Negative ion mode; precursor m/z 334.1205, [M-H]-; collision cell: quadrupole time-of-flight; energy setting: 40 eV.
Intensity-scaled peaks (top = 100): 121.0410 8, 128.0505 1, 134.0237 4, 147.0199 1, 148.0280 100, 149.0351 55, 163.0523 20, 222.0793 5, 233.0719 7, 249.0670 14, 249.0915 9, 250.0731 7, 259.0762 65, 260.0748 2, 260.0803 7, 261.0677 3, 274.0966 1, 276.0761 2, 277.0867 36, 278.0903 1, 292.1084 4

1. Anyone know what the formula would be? C19H17N3O3
2. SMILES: COc1ccc(NC(C)=O)c(NC(=O)c2nccc3ccccc23)c1
